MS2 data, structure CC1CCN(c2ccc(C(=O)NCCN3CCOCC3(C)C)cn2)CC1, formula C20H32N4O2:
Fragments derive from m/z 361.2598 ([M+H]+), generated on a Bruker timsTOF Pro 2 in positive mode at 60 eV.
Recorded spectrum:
- big peaks (30-100%): 203.1184 [C12H15N2O+]
- mid-size peaks (5-30%): 98.0966 [C6H12N+] 246.1610 [C14H20N3O+]
- small peaks (0-5%): 148.1129 78.0342 [C5H4N+]
CCS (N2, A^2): 197.4
